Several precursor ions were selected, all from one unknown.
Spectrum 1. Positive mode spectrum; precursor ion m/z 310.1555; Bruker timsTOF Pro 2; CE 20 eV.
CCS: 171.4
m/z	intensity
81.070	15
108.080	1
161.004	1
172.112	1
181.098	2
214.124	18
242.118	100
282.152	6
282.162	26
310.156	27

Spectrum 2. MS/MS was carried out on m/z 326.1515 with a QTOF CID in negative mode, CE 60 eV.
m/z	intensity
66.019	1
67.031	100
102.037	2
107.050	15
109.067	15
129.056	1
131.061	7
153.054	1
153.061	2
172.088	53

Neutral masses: 327.1588 from 310.1555 as [M+H-H2O]+; 327.1588 from 326.1515 as [M-H]-.
{"formula": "C18H21N3O3", "fragments": "from the [M+H-H2O]+ precursor, 282.162 C17H20N3O+; 242.118 C15H16NO2+; 214.124 C14H16NO+; 81.070 C6H9+", "smiles": "O=C(CC1(C(=O)O)CCCC1)Nc1cccc(Cn2cccn2)c1"}
